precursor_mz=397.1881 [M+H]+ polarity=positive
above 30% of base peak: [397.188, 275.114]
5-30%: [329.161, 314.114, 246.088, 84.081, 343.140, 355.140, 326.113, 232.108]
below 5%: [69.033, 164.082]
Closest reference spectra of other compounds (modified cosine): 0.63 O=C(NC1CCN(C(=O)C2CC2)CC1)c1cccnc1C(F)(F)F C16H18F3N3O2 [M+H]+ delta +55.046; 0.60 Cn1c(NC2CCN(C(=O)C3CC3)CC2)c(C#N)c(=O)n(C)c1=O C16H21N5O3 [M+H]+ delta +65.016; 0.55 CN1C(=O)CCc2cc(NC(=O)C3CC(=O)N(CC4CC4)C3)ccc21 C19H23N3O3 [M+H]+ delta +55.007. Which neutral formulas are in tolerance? C21H24N4O4 (+2.7 ppm), C11H28N10O2S2 (-7.5 ppm), C19H24N8S (-9.2 ppm); 100 CHNOPSFCl formulas within 10 ppm. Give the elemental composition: C21H24N4O4. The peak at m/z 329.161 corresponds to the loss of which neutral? C4H4O. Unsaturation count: 12. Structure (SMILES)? O=C(Nc1ccc(OCc2noc(C3CC3)n2)cc1)C1CC(=O)N(CC2CC2)C1. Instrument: Bruker timsTOF Pro 2. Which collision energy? 20 eV. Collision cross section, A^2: 193.2.
